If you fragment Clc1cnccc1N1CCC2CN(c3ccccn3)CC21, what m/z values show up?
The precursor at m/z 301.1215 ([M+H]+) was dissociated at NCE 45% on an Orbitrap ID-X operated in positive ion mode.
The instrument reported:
67.054 6 C5H7+
79.054 7 C6H7+
95.060 12 C5H7N2+
96.044 2
107.060 16 C6H7N2+
114.010 8 C5H5ClN+
119.060 3 C7H7N2+
129.021 3 C5H6ClN2+
139.006 4 C6H4ClN2+
141.021 17 C6H6ClN2+
145.076 25 C9H9N2+
146.071 4
165.021 3 C8H6ClN2+
171.092 7 C11H11N2+
173.107 100 C11H13N2+
179.037 6 C9H8ClN2+
188.118 5 C11H14N3+
192.045 4 C10H9ClN2+
207.068 89 C11H12ClN2+
301.122 17 C16H18ClN4+
